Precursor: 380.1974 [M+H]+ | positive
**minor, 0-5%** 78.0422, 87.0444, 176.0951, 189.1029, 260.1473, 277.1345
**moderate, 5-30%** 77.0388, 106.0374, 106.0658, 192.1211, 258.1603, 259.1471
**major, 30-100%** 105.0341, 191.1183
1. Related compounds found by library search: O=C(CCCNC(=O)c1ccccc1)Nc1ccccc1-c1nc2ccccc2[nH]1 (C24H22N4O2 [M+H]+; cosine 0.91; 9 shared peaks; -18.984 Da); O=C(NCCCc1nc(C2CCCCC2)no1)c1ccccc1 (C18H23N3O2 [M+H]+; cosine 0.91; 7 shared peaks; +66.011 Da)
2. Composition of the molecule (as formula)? C22H25N3O3
3. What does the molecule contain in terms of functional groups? amide, lactam, benzene ring
4. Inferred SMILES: Cc1cc(NC(=O)CCCNC(=O)c2ccccc2)ccc1N1CCCC1=O
5. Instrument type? Bruker timsTOF Pro 2
6. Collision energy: 40 eV
7. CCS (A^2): 183.8
